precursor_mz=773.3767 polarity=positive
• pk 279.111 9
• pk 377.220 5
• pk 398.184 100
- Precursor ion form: [2M+Na]+
- Provide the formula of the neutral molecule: C23H25N3O2
- Write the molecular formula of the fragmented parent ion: C46H50N6NaO4+
- Index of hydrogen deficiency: 13
- Title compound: 1-cyclopropyl-N-{2-[(2,3-dihydro-1H-indol-1-yl)methyl]phenyl}-5-oxopyrrolidine-3-carboxamide
- SMILES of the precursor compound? O=C(Nc1ccccc1CN1CCc2ccccc21)C1CC(=O)N(C2CC2)C1
- Instrument: Bruker timsTOF Pro 2
- Which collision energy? 20/40/60 eV combined
- CCS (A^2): 275.9
